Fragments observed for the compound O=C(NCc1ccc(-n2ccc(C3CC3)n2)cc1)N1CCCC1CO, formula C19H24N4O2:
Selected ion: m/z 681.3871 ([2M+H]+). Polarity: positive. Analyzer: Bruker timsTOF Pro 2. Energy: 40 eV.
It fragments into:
102.0922 0.190 [C5H12NO+] / 128.0711 0.071 [C6H10NO2+] / 185.1082 0.226 [C12H13N2+] / 197.1080 1.000 [C13H13N2+] / 240.1158 0.030 / 341.1977 0.715 [C19H25N4O2+]
Collision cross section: 251.6
